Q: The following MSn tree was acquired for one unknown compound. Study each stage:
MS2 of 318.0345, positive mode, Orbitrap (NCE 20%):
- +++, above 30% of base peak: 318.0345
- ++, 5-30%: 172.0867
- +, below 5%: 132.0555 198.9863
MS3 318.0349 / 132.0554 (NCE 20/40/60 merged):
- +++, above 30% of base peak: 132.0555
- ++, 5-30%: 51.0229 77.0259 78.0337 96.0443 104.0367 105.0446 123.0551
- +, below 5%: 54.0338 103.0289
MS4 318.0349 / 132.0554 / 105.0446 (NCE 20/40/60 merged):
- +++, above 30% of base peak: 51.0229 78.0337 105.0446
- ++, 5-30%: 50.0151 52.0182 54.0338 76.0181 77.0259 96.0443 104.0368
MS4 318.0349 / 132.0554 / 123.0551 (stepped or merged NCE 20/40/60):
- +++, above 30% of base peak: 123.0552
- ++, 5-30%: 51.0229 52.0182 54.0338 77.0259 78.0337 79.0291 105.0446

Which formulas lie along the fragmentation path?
C13H13BrN5+, minus C6H7BrN2 gives C7H6N3+, minus CHN gives C6H5N2+
{"adduct": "[M+H]+", "formula": "C13H12BrN5", "smiles": "c1c(N2CC(Cn3cc(Br)cn3)C2)ccnc1C#N"}
